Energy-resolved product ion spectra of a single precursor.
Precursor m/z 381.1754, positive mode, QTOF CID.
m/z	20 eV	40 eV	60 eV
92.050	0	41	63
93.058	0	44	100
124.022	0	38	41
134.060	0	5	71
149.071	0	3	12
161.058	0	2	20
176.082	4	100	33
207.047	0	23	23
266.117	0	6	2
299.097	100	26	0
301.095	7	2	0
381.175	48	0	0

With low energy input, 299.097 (C15H15N4OS+) is the prominent product ion; with high energy input, 93.058 (C6H7N+) is.
{"adduct": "[M+H]+", "fragments": "299.097 C15H15N4OS+, 207.047 C9H9N3OS+, 176.082 C9H10N3O+, 124.022 C6H6NS+, 93.058 C6H7N+, 92.050 C6H6N+", "formula": "C21H24N4OS", "smiles": "c1ccncc1CSc1nnc(-c2ccc(OC)cc2)n1C1CCCCC1"}
